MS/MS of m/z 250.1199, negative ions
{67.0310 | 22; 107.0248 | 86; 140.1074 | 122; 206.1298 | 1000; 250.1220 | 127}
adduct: [M-H]-
formula: C12H17N3O3
fragments: 206.1298 C11H16N3O-; 140.1074 C8H14NO-; 107.0248 C5H3N2O-
rdbe: 6
smiles: CCN(CC1CC1)C(=O)Cn1cc(C(=O)O)cn1
instrument: Bruker timsTOF Pro 2
collision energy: 20 eV
ccs: 165.6
